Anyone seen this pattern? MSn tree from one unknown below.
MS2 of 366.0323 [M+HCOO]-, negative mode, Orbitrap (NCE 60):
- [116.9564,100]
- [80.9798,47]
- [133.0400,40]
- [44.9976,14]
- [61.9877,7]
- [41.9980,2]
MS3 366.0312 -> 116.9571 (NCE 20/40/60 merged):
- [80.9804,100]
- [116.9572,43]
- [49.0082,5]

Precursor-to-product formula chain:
C15H13ClN3O4S- -(C11H11N3O4)-> C4H2ClS-
Provide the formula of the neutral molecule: C14H12ClN3O2S. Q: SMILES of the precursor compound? O=C(NCCn1cc(-c2ccoc2)cn1)c1ccc(Cl)s1.
